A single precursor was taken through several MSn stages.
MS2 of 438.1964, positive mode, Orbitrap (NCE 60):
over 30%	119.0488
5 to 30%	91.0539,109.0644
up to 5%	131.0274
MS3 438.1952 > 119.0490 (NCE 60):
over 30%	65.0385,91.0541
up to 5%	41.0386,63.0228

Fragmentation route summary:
C23H28N5O2S+ -(C15H21N5OS)-> C8H7O+
What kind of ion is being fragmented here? [M+H]+. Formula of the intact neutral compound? C23H27N5O2S. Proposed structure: CCc1cccc(C)c1NC(=O)CSc1nnc(CNC(=O)c2cccc(C)c2)n1C.
